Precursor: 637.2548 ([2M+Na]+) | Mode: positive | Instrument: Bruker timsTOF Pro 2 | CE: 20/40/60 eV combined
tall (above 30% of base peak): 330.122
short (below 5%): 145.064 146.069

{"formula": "C18H17N3O2", "precursor_ion": "C36H34N6NaO4+", "fragments": "330.122 C18H17N3NaO2+", "rdbe": "12", "smiles": "O=C(COc1ccc2ccccc2c1)Nc1cc(C2CC2)n[nH]1", "name": "N-(3-cyclopropyl-1H-pyrazol-5-yl)-2-(naphthalen-2-yloxy)acetamide"}
